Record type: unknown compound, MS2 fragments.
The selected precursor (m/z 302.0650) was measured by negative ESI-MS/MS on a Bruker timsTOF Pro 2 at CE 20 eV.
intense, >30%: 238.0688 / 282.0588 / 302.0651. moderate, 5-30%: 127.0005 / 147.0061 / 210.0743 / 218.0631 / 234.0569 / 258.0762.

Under [M-H]-, neutral M equals 302.0650 + 1.0073 = 303.0723 Da.
My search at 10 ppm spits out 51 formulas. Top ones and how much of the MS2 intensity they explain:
C8H18FN3O4S2 0.0 ppm, 100%
C13H12F3NO4 +1.4 ppm, 100%
C16H11F2NO3 +5.2 ppm, 100%
Equal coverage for C13H12F3NO4 and C16H11F2NO3 in the MS/MS; the formula we report is C13H12F3NO4 (+1.4 ppm, RDBE 7).
Reading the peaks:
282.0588 C13H10F2NO4-, loss of hydrogen fluoride (FH)
258.0762 C12H11F3NO2-, loss of carbon dioxide (CO2)
238.0688 C12H10F2NO2-, loss of CHFO2
234.0569 C12H9FNO3-, loss of CH2F2O
127.0005 C6HF2O-, loss of C7H10FNO3
Result: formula C13H12F3NO4, SMILES O=C(O)C1CCCCN1C(=O)c1cc(F)c(F)c(O)c1F
